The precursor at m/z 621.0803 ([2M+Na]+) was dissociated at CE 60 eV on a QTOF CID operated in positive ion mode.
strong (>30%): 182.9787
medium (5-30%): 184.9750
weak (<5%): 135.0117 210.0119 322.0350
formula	C13H14FNO2S2
rdbe	7
